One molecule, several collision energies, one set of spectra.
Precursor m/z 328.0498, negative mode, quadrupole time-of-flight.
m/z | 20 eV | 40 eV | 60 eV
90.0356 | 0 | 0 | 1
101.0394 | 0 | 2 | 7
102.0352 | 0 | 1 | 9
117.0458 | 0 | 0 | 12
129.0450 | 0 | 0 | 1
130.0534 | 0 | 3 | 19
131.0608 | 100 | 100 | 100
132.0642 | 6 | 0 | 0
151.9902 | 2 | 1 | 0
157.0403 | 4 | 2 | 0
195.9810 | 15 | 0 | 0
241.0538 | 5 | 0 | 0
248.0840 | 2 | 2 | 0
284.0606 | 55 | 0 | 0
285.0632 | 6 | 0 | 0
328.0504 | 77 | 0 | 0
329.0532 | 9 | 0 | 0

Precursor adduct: [M-H]-. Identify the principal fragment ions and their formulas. 284.0606 C15H11ClN3O-, 195.9810 C8H3ClNO3-, 131.0608 C8H7N2-, 130.0534 C8H6N2-, 117.0458 C7H5N2-. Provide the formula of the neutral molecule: C16H12ClN3O3. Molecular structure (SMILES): O=C(Cc1n[nH]c2ccccc12)Nc1cc(Cl)cc(C(=O)O)c1.
